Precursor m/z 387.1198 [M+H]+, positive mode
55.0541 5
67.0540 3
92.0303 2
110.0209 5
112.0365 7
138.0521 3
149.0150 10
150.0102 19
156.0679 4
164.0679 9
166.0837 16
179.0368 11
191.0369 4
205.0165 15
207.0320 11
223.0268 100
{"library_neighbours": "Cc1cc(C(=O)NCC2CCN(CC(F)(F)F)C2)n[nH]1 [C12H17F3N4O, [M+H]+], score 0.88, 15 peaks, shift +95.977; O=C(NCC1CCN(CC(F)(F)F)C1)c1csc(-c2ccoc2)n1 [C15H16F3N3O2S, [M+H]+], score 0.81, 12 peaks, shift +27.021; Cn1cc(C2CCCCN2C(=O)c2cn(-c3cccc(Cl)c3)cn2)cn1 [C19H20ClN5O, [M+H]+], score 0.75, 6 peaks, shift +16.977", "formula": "C17H18ClF3N4O", "precursor_ion": "C17H19ClF3N4O+", "fragments": "207.0320 C10H8ClN2O+; 205.0165 C10H6ClN2O+; 179.0368 C9H8ClN2+; 166.0837 C7H11F3N+; 164.0679 C7H9F3N+", "smiles": "O=C(NCC1CCN(CC(F)(F)F)C1)c1cc(-c2ccccc2Cl)n[nH]1", "instrument": "Orbitrap ID-X", "collision_energy": "60% (normalized)"}
